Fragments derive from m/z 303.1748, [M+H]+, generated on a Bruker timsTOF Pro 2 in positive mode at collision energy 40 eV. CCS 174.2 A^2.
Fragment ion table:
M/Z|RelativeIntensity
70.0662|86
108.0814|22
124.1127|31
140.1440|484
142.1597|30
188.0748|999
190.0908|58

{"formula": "C14H26N2O3S", "smiles": "CC(C)(C)CN1CCCC(N2CCS(=O)(=O)CC2)C1=O"}
